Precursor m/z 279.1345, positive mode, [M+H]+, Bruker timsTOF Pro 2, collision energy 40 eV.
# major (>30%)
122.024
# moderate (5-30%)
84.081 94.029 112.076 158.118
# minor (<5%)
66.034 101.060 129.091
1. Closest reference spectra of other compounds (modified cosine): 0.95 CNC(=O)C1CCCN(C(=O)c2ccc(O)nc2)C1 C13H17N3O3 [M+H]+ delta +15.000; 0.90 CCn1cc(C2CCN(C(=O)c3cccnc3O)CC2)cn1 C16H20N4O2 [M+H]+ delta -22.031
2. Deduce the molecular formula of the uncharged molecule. C14H18N2O4
3. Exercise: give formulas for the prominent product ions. 158.118 C8H16NO2+; 122.024 C6H4NO2+; 112.076 C6H10NO+; 94.029 C5H4NO+; 84.081 C5H10N+
4. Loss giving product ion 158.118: C6H3NO2
5. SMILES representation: c1(O)ncccc1C(=O)N1CCCC(C(=O)OCC)C1
